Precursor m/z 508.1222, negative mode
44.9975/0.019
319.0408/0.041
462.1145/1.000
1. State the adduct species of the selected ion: [M+HCOO]-
2. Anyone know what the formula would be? C21H25N3O5S2
3. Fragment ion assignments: 462.1145 C21H24N3O5S2-
4. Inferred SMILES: COc1ccc(N2CCCCS2(=O)=O)cc1S(=O)(=O)NCCc1c[nH]c2ccccc12
5. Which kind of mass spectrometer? Orbitrap ID-X
6. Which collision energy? 15% (normalized)
